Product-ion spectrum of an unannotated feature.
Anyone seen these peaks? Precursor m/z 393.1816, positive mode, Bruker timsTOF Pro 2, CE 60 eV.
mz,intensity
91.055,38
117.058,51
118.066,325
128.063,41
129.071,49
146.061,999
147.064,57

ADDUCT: [M+H]+
FORMULA: C23H24N2O4
SMILES: CCC(=O)N1CCc2cc(C(=O)N3CC(C(=O)O)C(c4ccccc4)C3)ccc21
